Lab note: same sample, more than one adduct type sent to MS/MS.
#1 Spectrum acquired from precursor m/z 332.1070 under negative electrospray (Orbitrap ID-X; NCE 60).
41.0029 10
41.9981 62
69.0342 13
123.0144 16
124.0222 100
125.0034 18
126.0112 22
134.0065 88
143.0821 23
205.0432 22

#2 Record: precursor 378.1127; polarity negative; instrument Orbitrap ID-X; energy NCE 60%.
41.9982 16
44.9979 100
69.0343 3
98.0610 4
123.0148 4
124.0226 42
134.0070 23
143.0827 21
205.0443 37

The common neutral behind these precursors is 333.1143 from 332.1070 as [M-H]-, 333.1145 from 378.1127 as [M+HCOO]-.
Question: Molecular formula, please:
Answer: C16H19N3O3S
Question: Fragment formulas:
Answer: from the [M-H]- precursor, 205.0432 C10H9N2OS-; 143.0821 C6H11N2O2-; 134.0065 C7H4NS-; 69.0342 C4H5O-; 41.9981 CNO-
Question: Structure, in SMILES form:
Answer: NC(=O)C1(O)CCN(C(=O)CCc2nc3ccccc3s2)CC1
